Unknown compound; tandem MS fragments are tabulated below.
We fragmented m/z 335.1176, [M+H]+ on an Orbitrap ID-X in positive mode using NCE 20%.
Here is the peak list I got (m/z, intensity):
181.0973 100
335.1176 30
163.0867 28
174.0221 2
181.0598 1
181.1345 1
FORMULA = C15H18N4O3S
SMILES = C1(c2cc(C(=O)Nc3ccnc(S(C)(=O)=O)c3)nn2CC)CC1
